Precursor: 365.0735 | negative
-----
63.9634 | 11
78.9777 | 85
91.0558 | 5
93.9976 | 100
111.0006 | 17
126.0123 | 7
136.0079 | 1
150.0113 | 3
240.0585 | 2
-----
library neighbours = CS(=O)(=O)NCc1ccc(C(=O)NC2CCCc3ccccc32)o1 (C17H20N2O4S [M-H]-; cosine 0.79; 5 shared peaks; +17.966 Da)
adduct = [M-H]-
formula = C17H19ClN2O3S
smiles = Cc1ccc(CNC(=O)CN(c2ccc(Cl)cc2)S(C)(=O)=O)cc1
name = 2-[N-(4-chlorophenyl)methanesulfonamido]-N-[(4-methylphenyl)methyl]acetamide
instrument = Bruker timsTOF Pro 2
collision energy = 60 eV
ccs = 189.3
